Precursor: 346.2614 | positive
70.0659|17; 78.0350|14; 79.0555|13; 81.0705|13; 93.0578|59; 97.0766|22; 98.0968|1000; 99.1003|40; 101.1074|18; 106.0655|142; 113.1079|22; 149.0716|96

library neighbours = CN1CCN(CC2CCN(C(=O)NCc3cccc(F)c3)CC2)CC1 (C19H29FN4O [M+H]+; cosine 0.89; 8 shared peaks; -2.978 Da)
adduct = [M+H]+
candidate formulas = C16H32FN5O2 (+0.3 ppm), C18H36ClN3O (-1.6 ppm), C19H31N5O (+3.7 ppm), C19H39NS2 (+5.0 ppm), C18H35NO5 (+7.5 ppm); 8 CHNOPSFCl formulas within 10 ppm
formula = C19H31N5O
fragments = 149.0716 C8H9N2O+, 106.0655 C7H8N+, 98.0968 C6H12N+
smiles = CN1CCN(CC2CCN(C(=O)NCCc3cccnc3)CC2)CC1
name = 4-[(4-methylpiperazin-1-yl)methyl]-N-[2-(pyridin-3-yl)ethyl]piperidine-1-carboxamide
instrument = Bruker timsTOF Pro 2
collision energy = 60 eV
ccs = 176.7
